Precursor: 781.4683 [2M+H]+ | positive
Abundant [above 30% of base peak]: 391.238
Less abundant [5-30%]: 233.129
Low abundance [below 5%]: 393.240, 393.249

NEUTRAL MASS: 390.2307
FORMULA: C25H30N2O2
SMILES: CN(C(=O)c1ccc(CN2CCCC2=O)cc1)C1CCCCC1c1ccccc1
INSTRUMENT: Bruker timsTOF Pro 2
COLLISION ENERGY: 40 eV
CCS: 282.7
